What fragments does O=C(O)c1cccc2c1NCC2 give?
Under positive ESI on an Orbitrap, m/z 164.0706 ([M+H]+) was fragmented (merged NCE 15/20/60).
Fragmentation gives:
strong (>30%): 91.0538 146.0598
medium (5-30%): 65.0383 118.0648 164.0705
weak (<5%): 116.0492 117.0570
